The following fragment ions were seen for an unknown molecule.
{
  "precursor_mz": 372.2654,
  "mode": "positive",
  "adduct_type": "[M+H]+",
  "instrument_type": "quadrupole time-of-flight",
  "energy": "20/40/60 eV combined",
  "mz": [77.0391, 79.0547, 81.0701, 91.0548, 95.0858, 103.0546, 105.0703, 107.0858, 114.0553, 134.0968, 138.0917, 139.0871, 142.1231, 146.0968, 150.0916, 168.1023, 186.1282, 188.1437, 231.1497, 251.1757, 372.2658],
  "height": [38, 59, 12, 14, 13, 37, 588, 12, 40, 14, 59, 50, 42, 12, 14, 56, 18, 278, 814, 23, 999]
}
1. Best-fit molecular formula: C22H33N3O2
2. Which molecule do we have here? N-[1-(2-phenylethyl)piperidin-4-yl]-7-oxa-2-azaspiro[4.5]decane-2-carboxamide
3. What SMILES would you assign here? O=C(NC1CCN(CCc2ccccc2)CC1)N1CCC2(CCCOC2)C1
